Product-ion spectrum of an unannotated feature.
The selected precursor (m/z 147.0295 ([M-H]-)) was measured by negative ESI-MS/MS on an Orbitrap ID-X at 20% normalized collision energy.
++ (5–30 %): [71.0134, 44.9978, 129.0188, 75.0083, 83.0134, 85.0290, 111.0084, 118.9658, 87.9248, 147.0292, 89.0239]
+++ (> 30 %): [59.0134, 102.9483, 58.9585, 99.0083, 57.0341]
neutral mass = 148.0372
fragments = 129.0188 C5H5O4-, 99.0083 C4H3O3-, 83.0134 C4H3O2-, 75.0083 C2H3O3-, 71.0134 C3H3O2-, 59.0134 C2H3O2-, 57.0341 C3H5O-, 44.9978 CHO2-
neutral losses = H2O (water) to 129.0188
formula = C5H8O5
rdbe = 2
class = Carbohydrates and carbohydrate conjugates
groups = lactone; alcohol
smiles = C1(O)C(CO)OC(=O)C1O
name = D-Ribono-1,4-lactone
reported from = Austrocedrus chilensis
